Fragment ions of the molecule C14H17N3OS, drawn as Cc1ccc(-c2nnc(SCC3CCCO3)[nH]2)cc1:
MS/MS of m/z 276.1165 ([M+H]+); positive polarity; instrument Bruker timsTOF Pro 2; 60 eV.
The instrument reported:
m/z	relative abundance	Annotation
118.0654	100.0
91.0543	30.9	C7H7+
117.0576	14.0
116.0498	9.3
133.0763	7.0
192.0591	6.2	C9H10N3S+
106.0655	4.4
134.0836	3.6
65.0384	2.9	C5H5+
90.0460	2.7	C7H6+
CCS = 162.8
